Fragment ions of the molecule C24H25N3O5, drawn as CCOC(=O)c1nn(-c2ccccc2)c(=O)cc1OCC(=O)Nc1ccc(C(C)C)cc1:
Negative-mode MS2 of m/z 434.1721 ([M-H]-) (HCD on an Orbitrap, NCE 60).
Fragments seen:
{65.9979 ... 48; 116.0499 ... 59; 117.0450 ... 77; 143.0607 ... 20; 187.0501 ... 100; 259.0713 ... 73}
